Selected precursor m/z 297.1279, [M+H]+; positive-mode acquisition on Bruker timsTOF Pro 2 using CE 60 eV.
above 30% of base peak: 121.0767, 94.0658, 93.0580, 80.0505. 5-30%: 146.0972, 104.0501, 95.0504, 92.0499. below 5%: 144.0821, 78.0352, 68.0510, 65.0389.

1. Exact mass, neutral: 296.1195
2. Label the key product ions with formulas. 121.0767 C7H9N2+, 94.0658 C6H8N+, 93.0580 C6H7N+, 92.0499 C6H6N+, 80.0505 C5H6N+
3. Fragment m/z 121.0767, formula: C7H9N2+
4. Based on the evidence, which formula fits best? C14H20N2O3S
5. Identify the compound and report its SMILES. CN(Cc1cccnc1)C(=O)C1(S(C)(=O)=O)CCCC1
